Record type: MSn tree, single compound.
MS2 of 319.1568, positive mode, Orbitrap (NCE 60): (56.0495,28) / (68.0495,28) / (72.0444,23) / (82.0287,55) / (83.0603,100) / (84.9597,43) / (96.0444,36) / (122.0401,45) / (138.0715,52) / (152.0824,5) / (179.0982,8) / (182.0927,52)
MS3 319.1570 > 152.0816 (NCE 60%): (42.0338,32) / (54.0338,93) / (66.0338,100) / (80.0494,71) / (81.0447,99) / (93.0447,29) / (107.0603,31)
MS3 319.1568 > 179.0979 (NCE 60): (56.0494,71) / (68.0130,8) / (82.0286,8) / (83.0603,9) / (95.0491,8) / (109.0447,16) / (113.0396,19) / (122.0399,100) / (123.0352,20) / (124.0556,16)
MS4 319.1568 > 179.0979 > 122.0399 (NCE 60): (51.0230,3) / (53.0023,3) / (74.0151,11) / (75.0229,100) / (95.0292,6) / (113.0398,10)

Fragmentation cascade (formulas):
C16H20FN4O2+ -(C9H10FNO)-> C7H10N3O+
C16H20FN4O2+ -(C6H8N2O2)-> C10H12FN2+ -(C3H7N)-> C7H5FN+
- What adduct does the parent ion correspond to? [M+H]+
- Composition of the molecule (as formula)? C16H19FN4O2
- Best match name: 6-[4-(2-fluorophenyl)piperazin-1-yl]-1,3-dimethyl-1,2,3,4-tetrahydropyrimidine-2,4-dione
- What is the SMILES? Cn1c(N2CCN(c3ccccc3F)CC2)cc(=O)n(C)c1=O
